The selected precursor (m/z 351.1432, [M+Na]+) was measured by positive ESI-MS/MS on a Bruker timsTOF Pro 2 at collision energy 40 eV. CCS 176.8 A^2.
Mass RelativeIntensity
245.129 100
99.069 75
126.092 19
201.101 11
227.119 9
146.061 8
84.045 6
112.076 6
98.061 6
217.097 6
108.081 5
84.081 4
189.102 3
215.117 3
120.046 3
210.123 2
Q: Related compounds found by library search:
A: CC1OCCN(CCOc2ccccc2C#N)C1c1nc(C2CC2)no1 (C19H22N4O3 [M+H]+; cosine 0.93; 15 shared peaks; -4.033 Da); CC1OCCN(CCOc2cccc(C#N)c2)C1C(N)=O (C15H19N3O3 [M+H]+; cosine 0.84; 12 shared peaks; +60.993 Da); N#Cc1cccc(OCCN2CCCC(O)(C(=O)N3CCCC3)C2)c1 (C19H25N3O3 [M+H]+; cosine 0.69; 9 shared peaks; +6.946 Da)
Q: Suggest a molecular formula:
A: C17H20N4O3
Q: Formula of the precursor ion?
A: C17H20N4NaO3+
Q: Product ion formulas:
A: 245.129 C14H17N2O2+; 227.119 C14H15N2O+; 201.101 C12H13N2O+; 146.061 C9H8NO+; 126.092 C7H12NO+; 112.076 C6H10NO+; 98.061 C5H8NO+; 84.045 C4H6NO+
Q: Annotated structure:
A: C(COc1ccccc1C#N)N1CCOC(C)C1c1nc(C)no1
